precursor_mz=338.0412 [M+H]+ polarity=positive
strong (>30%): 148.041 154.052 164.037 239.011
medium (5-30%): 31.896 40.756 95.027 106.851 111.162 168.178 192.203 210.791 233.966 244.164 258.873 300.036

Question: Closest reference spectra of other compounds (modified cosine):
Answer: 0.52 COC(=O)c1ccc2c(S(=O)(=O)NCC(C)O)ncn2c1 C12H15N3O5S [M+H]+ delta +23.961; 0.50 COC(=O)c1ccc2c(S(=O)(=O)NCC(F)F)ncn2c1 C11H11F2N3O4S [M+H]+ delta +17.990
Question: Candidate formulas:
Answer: C9H12F4NO6P (+0.3 ppm), C11H10F3N3O4S (-1.4 ppm), C11H13ClF5NOS (+3.8 ppm), C13H11N3O6S (-8.7 ppm); 104 CHNOPSFCl formulas within 10 ppm
Question: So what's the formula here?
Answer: C11H10F3N3O4S
Question: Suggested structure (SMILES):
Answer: COC(=O)c1ccc2c(S(=O)(=O)NCC(F)(F)F)ncn2c1
Question: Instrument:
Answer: Bruker timsTOF Pro 2
Question: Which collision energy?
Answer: 20/40/60 eV combined
Question: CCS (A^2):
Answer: 159.7
